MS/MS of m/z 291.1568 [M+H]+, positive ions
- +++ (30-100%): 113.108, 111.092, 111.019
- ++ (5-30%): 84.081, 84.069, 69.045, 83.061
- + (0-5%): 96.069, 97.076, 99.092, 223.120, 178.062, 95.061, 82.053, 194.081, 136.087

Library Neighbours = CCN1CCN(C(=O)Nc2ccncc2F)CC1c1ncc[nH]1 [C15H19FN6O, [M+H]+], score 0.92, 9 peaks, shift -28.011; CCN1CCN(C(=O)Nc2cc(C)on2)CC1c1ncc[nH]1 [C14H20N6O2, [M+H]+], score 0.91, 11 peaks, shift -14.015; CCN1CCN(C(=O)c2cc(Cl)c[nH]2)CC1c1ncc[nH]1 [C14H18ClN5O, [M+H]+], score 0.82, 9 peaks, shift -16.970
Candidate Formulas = C13H18N6O2 (+1.4 ppm), C10H22ClF3N4 (+3.5 ppm), C21H19F (+8.4 ppm); 22 CHNOPSFCl formulas within 10 ppm
Formula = C13H18N6O2
Smiles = o1ccc(NC(=O)N2CCN(CC)C(c3ncc[nH]3)C2)n1
Instrument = Bruker timsTOF Pro 2
Collision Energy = 40 eV
Ccs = 163.5
